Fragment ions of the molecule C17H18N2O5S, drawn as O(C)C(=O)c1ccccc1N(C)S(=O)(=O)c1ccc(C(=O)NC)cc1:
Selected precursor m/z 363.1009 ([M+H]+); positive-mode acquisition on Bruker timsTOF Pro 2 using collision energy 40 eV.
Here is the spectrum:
strong (>30%): 105.058 133.053 134.061 165.079
medium (5-30%): 103.019 104.050 132.045 150.056
Collision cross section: 174.9
